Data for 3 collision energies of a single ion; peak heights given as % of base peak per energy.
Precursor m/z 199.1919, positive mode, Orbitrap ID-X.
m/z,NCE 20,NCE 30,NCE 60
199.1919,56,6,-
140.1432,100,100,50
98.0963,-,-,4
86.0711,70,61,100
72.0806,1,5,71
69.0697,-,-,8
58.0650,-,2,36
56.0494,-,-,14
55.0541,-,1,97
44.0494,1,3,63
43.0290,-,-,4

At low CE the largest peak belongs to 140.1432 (C9H18N+); by high CE, 86.0711 (C3H8N3+) is largest.
Ion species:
[M+H]+
Dominant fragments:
140.1432 C9H18N+, 86.0711 C3H8N3+, 72.0806 C4H10N+, 58.0650 C3H8N+, 56.0494 C3H6N+, 55.0541 C4H7+, 44.0494 C2H6N+
Which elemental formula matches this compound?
C10H22N4
Which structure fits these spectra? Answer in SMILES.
NC(N)=NCCN1CCCCCCC1
Compound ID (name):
guanethidine sulfate
